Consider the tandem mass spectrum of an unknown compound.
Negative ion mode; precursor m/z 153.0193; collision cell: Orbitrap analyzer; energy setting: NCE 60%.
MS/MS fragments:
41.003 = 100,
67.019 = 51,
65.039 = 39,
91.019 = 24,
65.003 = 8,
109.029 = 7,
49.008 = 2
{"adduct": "[M-H]-", "formula": "C7H6O4", "groups": "carboxylic acid, phenol, benzene ring", "smiles": "O=C(O)c1c(O)cccc1O", "name": "2,6-DIHYDROXYBENZOIC ACID"}
